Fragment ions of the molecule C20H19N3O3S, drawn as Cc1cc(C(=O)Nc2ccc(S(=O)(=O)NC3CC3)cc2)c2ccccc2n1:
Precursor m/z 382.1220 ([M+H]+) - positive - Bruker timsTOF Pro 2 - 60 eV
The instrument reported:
143.074 100 C10H9N+
142.066 72 C10H8N+
262.110 25 C17H14N2O+
233.108 22 C16H13N2+
157.089 20
170.061 12 C11H8NO+
115.055 10
261.102 8 C17H13N2O+
232.099 5
219.091 5 C15H11N2+
160.077 4
218.084 4
